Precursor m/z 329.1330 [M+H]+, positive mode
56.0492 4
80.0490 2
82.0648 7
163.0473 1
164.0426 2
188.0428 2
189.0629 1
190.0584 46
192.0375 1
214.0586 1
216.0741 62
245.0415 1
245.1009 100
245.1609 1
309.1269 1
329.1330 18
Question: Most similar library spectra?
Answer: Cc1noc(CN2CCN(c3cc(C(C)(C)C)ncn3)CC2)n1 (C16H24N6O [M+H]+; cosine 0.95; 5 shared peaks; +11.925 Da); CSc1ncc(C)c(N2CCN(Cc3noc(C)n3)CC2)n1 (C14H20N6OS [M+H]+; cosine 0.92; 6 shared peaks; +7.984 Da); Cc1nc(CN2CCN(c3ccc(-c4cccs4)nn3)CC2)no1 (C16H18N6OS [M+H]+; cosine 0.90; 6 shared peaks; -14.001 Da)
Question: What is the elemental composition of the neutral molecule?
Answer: C13H15F3N6O
Question: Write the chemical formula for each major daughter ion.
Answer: 245.1009 C10H12F3N4+; 216.0741 C9H9F3N3+; 190.0584 C7H7F3N3+
Question: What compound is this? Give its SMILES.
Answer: Cc1nnc(CN2CCN(c3ccc(C(F)(F)F)nn3)CC2)o1
Question: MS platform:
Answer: Orbitrap ID-X
Question: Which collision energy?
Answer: NCE 20/30/60 merged
